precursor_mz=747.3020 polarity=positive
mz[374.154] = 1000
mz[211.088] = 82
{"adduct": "[2M+H]+", "neutral_mass": "373.1460", "formula": "C19H23N3O3S", "fragments": "211.088 C13H11N2O+", "groups": "sulfone; urea; benzene ring; pyridine", "smiles": "CC1CN(C(=O)NCc2ccc(-c3ccncc3)cc2)CCS(=O)(=O)C1", "instrument": "Bruker timsTOF Pro 2", "collision_energy": "20/40/60 eV combined", "ccs": "269.3"}
